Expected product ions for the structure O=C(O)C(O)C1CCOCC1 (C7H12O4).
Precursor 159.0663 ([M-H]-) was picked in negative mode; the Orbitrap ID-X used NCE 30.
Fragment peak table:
strong (>30%): 113.0605 159.0660
medium (5-30%): 67.0185 83.0498
weak (<5%): 95.0499
